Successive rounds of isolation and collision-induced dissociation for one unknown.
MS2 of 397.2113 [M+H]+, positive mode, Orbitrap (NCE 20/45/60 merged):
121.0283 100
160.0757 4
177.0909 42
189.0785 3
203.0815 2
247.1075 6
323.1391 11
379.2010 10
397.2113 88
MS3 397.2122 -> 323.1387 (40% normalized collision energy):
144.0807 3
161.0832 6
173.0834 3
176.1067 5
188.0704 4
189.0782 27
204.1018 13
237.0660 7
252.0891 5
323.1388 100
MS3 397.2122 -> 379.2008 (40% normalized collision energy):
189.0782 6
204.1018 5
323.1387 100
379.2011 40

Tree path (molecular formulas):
C23H29N2O4+ -(C4H10O)-> C19H19N2O3+
C23H29N2O4+ -(H2O)-> C23H27N2O3+
FORMULA	C23H28N2O4
SMILES	CCCCOc1ccc(C(=O)Nc2ccc(OC)c(N3CCCCC3=O)c2)cc1
